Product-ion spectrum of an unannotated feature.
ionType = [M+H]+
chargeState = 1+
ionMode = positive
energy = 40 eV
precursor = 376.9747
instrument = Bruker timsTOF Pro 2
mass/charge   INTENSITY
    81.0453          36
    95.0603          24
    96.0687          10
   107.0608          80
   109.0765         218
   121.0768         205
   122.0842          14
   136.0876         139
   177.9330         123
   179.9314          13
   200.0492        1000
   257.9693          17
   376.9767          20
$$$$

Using [M+H]+, the arithmetic 376.9747 - 1.0073 gives 375.9674 Da for M.
Elemental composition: C11H13BrN4O2S2, +2.9 ppm, RDBE 7.
Fragment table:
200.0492 C7H10N3O2S+, loss of C4H4BrNS
177.9330 C4H5BrNS+, loss of C7H9N3O2S
136.0876 C7H10N3+, loss of C4H4BrNO2S2
121.0768 C7H9N2+, loss of C4H5BrN2O2S2
109.0765 C6H9N2+, loss of C5H5BrN2O2S2
107.0608 C6H7N2+, loss of C5H7BrN2O2S2
81.0453 C4H5N2+, loss of C7H9BrN2O2S2
Substructure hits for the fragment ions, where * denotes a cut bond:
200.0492 *S(=O)(=O)NC1CCn2ccnc2C1
177.9330 *c1nc(C)c(Br)s1
136.0876 *NC1CCn2ccnc2C1
121.0768 *C1CCn2ccnc2C1
Answer: C11H13BrN4O2S2, Cc1nc(S(=O)(=O)NC2CCn3ccnc3C2)sc1Br
